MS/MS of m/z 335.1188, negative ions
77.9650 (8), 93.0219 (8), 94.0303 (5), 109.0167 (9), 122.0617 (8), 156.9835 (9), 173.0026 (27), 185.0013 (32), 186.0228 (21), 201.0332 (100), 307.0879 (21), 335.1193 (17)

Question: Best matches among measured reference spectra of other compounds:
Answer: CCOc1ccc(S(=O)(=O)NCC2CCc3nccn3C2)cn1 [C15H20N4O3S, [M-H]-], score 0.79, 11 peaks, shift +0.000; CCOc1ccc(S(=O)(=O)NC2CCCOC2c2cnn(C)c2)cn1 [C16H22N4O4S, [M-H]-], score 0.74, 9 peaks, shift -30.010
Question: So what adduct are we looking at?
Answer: [M-H]-
Question: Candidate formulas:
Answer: C15H20N4O3S (+1.4 ppm), C20H17FN2O2 (-4.0 ppm), C14H25ClN2O3S (-4.1 ppm), C18H22FO3P (-8.9 ppm); 64 CHNOPSFCl formulas within 10 ppm
Question: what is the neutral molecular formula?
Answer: C15H20N4O3S
Question: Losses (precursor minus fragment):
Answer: C2H4 (ethylene) to 307.0879
Question: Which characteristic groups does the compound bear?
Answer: sulfonamide, pyridine, imidazole
Question: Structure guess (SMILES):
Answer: CCOc1ccc(S(=O)(=O)NCC2CCn3ccnc3C2)cn1
Question: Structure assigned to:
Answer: 6-ethoxy-N-({5H,6H,7H,8H-imidazo[1,2-a]pyridin-7-yl}methyl)pyridine-3-sulfonamide
Question: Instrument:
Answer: Bruker timsTOF Pro 2
Question: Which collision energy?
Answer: 40 eV
Question: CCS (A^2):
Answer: 192.6
